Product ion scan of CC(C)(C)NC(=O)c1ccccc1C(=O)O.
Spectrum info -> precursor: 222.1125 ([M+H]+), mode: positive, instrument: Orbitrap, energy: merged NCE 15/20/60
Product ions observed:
41.038 2 C3H5+
57.070 15 C4H9+
65.038 28
74.096 16 C4H12N+
92.049 4 C6H6N+
93.033 8 C6H5O+
111.044 7
120.044 6 C7H6NO+
121.028 29 C7H5O2+
130.028 39 C8H4NO+
148.039 73 C8H6NO2+
149.023 100 C8H5O3+
166.050 24 C8H8NO3+
204.102 11 C12H14NO2+
222.113 20 C12H16NO3+
